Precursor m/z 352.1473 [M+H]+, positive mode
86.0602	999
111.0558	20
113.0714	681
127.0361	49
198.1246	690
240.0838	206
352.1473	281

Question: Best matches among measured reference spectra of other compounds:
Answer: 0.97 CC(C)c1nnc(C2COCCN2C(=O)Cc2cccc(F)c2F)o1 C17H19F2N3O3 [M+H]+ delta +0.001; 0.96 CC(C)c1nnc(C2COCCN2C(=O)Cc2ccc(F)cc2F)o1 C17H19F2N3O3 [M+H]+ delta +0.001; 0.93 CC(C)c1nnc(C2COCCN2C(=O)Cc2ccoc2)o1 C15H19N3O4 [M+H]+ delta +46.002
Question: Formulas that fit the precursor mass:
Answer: C17H19F2N3O3 (+1.6 ppm), C9H23F2N5O5S (+3.5 ppm), C12H22FN5O4S (+6.7 ppm); 66 CHNOPSFCl formulas within 10 ppm
Question: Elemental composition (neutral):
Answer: C17H19F2N3O3
Question: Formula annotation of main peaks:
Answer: 240.0838 C12H12F2NO2+; 127.0361 C7H5F2+; 113.0714 C5H9N2O+; 86.0602 C4H8NO+
Question: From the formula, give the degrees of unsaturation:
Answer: 9
Question: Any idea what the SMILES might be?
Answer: CC(C)c1nnc(C2COCCN2C(=O)Cc2cc(F)ccc2F)o1
Question: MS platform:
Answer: Bruker timsTOF Pro 2
Question: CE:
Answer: 20 eV
Question: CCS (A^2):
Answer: 177.6
